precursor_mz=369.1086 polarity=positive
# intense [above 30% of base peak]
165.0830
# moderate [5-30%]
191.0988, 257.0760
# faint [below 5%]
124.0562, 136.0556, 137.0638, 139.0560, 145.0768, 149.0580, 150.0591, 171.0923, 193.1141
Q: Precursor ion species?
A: [M+H]+
Q: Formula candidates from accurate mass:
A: C20H20N2OS2 (-1.0 ppm), C17H18F2N2O3S (+1.9 ppm), C12H25Cl2F2N2O2P (+3.9 ppm), C18H19F2O4P (+6.6 ppm), C10H19ClFN8O2P (-7.6 ppm); 141 CHNOPSFCl formulas within 10 ppm
Q: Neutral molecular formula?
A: C17H18F2N2O3S
Q: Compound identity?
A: 2-(4-fluoro-3-{[2-(4-fluorophenoxy)ethyl]amino}phenyl)-1lambda6,2-thiazolidine-1,1-dione
Q: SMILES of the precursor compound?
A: O=S1(=O)CCCN1c1ccc(F)c(NCCOc2ccc(F)cc2)c1
Q: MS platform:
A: Bruker timsTOF Pro 2
Q: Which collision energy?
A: 40 eV
Q: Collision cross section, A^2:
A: 183.1
